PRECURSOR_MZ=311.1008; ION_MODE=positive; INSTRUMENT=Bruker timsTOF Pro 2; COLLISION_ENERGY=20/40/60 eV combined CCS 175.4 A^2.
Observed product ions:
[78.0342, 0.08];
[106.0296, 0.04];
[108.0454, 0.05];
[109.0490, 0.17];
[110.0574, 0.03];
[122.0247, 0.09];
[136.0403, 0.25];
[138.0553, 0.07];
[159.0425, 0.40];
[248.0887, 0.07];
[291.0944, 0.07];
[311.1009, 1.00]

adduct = [M+H]+
neutral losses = FH (hydrogen fluoride) to 291.0944
formula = C15H13F3N2O2
smiles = COc1ccc(C(=O)NCc2cccc(C(F)(F)F)c2)cn1
